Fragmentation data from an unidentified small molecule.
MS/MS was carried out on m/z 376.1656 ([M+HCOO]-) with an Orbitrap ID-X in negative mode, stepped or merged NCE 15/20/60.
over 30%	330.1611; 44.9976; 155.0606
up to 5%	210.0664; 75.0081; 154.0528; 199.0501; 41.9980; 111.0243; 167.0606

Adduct [M+HCOO]- -> M = 376.1656 - 44.9982 = 331.1674 Da
Tolerance 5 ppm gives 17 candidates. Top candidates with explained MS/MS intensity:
C13H22F5N3O -2.7 ppm, 77%
C21H21N3O -3.2 ppm, 99%
C13H23ClFN7 -4.1 ppm, 77%
C10H26FN5O4S -4.7 ppm, 79%
C15H26ClF4N -4.8 ppm, 78%
The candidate C21H21N3O wins on explained fragment intensity; error -3.2 ppm, RDBE 13.
Fragment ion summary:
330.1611 C21H20N3O-, loss of formic acid from the adduct (CH2O2)
210.0664 C12H8N3O-, loss of C10H14O2
155.0606 C10H7N2-, loss of C12H15NO3
Identified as CCCc1ccc(C(=O)NCc2cccnc2-c2ccncc2)cc1 (molecular formula C21H21N3O).
